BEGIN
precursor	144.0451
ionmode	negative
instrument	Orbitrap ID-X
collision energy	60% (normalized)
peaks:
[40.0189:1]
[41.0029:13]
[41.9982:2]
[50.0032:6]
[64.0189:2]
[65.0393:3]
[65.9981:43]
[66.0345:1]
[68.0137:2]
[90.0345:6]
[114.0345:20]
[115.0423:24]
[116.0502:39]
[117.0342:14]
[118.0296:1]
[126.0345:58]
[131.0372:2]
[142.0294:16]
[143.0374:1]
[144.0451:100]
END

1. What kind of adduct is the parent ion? [M-H]-
2. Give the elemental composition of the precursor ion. C9H6NO-
3. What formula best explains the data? C9H7NO
4. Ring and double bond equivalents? 7
5. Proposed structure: c1cccc2c(C=O)c[nH]c12
6. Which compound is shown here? INDOLE-3-CARBOXALDEHYDE
